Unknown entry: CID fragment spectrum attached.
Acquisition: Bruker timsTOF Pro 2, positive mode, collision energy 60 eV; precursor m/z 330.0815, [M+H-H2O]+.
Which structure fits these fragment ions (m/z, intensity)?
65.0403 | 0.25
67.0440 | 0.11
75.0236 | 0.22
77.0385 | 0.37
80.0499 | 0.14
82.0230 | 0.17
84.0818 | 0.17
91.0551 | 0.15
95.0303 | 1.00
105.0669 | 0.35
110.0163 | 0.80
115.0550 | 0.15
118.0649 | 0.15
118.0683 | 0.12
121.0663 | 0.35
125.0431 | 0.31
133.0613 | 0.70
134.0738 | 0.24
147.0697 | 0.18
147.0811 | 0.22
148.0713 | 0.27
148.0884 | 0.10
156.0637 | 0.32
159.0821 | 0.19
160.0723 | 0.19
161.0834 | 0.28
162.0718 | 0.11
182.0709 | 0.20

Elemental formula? C14H18FNO6S
Assigned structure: S(=O)(=O)(NCC1(C(=O)O)CCOCC1)c1ccc(OC)c(F)c1
